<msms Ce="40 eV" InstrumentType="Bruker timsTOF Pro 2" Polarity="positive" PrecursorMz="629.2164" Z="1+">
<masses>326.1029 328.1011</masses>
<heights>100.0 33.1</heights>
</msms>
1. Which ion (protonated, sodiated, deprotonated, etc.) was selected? [2M+Na]+
2. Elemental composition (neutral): C16H18ClN3O
